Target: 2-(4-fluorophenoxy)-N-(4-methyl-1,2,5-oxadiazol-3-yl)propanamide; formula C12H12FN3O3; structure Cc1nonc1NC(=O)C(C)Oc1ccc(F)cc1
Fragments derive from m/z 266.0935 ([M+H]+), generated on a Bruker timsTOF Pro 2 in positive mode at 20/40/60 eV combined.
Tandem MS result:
69.045 11; 91.054 15; 95.030 42; 109.045 20; 111.060 18; 126.067 14; 139.056 100; 154.063 14
CCS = 157.3
